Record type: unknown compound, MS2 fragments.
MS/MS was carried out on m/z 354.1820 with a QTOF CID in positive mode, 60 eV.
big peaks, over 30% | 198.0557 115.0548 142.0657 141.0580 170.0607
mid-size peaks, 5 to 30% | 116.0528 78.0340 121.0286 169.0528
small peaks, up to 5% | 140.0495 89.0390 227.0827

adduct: [M+H]+
neutral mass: 353.1739
precursor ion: C20H24N3O3+
fragments: 198.0557 C12H8NO2+; 170.0607 C11H8NO+; 169.0528 C11H7NO+; 142.0657 C10H8N+; 141.0580 C10H7N+; 121.0286 C7H5O2+; 78.0340 C5H4N+
formula: C20H23N3O3
rdbe: 11
groups: amide; tertiary amine; benzene ring; pyridine; morpholine; pyrrolidine
smiles: O=C(c1ccc(Oc2cccnc2)cc1)N1CCC(N2CCOCC2)C1
